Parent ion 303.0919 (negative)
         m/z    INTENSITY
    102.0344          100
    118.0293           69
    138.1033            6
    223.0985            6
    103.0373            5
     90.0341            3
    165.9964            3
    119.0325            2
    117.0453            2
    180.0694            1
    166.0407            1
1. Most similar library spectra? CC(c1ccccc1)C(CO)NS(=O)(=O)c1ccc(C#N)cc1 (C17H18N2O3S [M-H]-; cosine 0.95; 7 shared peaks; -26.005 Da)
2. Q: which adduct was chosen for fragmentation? [M-H]-
3. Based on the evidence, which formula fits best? C14H16N4O2S
4. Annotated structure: CC(C)(C)c1cc(NS(=O)(=O)c2ccc(C#N)cc2)[nH]n1
5. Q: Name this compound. N-(3-tert-butyl-1H-pyrazol-5-yl)-4-cyanobenzene-1-sulfonamide
6. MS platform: Bruker timsTOF Pro 2
7. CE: 60 eV
8. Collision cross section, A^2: 181.8
